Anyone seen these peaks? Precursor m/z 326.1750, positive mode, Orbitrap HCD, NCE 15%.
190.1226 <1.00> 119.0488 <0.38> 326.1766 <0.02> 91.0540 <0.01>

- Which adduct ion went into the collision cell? [M+H]+
- What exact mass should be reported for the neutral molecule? 325.1678
- Neutral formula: C20H23NO3
- What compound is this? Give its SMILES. CCC(COC(=O)c1ccccc1C)NC(=O)c1ccccc1C
